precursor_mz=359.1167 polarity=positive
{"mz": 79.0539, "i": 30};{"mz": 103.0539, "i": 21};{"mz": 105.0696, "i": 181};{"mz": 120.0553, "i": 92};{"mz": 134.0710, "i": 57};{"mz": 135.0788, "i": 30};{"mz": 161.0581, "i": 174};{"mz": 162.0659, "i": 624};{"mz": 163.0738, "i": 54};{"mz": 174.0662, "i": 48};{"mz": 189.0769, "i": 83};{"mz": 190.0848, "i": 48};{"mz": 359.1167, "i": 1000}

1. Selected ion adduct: [M+H]+
2. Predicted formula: C17H18N4O3S
3. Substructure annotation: sulfonamide, benzene ring, pyrazole, pyrimidine
4. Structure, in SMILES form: CCc1ccccc1S(=O)(=O)N1CCc2nc3cc[nH]n3c(=O)c2C1
5. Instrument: Orbitrap ID-X
6. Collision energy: merged NCE 20/45/60
